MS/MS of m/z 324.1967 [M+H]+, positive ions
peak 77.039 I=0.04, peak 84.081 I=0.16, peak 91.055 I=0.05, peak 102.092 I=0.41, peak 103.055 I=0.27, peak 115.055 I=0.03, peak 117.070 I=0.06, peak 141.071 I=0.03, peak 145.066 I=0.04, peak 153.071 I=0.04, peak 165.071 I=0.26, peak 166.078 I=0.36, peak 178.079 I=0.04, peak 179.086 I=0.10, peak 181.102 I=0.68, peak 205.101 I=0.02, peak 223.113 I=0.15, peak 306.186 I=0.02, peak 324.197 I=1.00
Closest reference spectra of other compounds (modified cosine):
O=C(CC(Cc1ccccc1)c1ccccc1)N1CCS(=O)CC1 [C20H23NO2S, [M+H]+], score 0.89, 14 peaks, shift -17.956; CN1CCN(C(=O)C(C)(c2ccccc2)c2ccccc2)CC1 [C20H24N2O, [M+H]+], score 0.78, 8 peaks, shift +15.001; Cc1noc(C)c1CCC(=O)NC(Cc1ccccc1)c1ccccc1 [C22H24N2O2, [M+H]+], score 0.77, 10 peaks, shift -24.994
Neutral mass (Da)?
323.1885
Formula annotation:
C21H25NO2
Peak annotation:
181.102 C14H13+, 103.055 C8H7+, 102.092 C5H12NO+
Name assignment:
1-(4-hydroxypiperidin-1-yl)-3,4-diphenylbutan-1-one
Candidate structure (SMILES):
O=C(CC(Cc1ccccc1)c1ccccc1)N1CCC(O)CC1
MS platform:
Bruker timsTOF Pro 2
Energy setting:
stepped 20/40/60 eV
CCS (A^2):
178.3
